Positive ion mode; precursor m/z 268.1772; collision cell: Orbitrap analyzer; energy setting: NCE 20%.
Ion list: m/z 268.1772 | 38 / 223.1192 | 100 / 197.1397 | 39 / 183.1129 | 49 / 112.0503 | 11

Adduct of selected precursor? [M+H]+. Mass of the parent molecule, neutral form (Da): 267.1695. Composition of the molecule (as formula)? C12H21N5O2. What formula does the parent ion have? C12H22N5O2+. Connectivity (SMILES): CCNC(=O)N1CCCC(c2nc(N(C)C)no2)C1.
